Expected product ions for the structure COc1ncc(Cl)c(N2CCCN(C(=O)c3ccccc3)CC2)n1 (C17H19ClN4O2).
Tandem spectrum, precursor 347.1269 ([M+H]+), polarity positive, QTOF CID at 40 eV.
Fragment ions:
over 30%: 105.034. 5 to 30%: 77.039, 188.108. up to 5%: 172.028, 186.045, 200.059.
Collision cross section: 171.7
